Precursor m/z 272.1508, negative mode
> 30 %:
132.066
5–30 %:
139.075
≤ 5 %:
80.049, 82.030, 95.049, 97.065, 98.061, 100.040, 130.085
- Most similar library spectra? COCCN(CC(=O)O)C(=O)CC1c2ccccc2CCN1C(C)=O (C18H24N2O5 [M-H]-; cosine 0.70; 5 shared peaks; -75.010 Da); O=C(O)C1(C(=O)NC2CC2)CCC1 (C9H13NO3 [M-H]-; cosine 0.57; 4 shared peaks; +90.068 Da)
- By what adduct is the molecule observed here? [M-H]-
- Monoisotopic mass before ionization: 273.1576
- What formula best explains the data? C13H23NO5
- What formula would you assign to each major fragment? 139.075 C8H11O2-, 132.066 C5H10NO3-, 100.040 C4H6NO2-
- functional_groups: carboxylic acid, amide, methoxy
- Molecular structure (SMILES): C(=O)(O)CN(CCOC)C(=O)CCC1CCC(C)O1
- MS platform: Bruker timsTOF Pro 2
- Energy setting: 40 eV
- CCS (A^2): 168.4
